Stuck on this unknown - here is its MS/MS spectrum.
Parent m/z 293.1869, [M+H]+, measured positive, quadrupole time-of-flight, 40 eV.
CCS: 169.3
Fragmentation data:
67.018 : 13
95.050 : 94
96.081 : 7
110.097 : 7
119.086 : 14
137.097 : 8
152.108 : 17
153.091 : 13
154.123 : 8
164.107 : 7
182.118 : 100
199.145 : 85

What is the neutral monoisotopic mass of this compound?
292.1787
Determine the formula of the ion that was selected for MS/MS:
C16H25N2O3+
How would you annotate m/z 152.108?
C9H14NO+
Deduce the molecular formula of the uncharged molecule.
C16H24N2O3
Groups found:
amide; piperidine
Proposed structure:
NC(=O)C1CCOC1C1CCN(C(=O)C=C2CCC2)CC1
